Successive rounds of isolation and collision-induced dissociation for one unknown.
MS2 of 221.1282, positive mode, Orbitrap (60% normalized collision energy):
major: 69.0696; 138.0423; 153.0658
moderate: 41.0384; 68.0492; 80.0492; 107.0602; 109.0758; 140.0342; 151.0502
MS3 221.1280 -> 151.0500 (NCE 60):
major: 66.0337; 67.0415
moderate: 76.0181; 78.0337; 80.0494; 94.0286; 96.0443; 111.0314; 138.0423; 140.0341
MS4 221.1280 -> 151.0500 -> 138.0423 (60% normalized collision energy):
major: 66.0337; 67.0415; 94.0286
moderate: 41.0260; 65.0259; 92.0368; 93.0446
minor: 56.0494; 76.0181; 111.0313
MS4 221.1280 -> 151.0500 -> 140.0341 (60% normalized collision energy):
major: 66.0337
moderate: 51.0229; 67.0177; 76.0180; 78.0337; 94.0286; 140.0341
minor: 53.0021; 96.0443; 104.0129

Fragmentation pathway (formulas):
C12H17N2O2+ -(C5H10)-> C7H7N2O2+ -(CH)-> C6H6N2O2+
Precursor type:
[M+H]+
Formula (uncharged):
C12H16N2O2
Please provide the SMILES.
CN(c1cc(C(=O)O)ccn1)C1CCCC1
Proposed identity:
2-[cyclopentyl(methyl)amino]pyridine-4-carboxylic acid
